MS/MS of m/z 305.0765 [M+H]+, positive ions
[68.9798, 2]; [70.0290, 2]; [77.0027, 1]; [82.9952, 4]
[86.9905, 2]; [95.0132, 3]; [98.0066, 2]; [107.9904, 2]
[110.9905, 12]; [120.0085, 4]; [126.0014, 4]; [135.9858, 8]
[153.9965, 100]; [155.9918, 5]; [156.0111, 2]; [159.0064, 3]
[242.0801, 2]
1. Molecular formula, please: C15H13FN2O2S
2. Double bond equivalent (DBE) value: 10
3. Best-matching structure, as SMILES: NC(=O)c1csc(C(=O)NC2(c3cccc(F)c3)CC2)c1
4. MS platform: Bruker timsTOF Pro 2
5. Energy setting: stepped 20/40/60 eV
6. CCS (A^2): 171.1
